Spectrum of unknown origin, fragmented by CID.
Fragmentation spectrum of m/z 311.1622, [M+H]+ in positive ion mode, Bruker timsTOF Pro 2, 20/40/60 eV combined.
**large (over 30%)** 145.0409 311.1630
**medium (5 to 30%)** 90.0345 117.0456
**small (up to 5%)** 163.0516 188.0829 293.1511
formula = C16H18N6O
smiles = CC(C)c1nnc2n1CCN(C(=O)c1cn3ccccc3n1)C2
